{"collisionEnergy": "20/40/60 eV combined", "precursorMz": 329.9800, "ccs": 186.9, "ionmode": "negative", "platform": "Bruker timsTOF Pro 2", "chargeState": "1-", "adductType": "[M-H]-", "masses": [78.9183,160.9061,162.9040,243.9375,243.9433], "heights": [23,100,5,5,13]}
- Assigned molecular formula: C12H14BrNO3S
- Annotated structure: OC(=O)C(C)CN(C(=O)c1sccc1Br)C1CC1
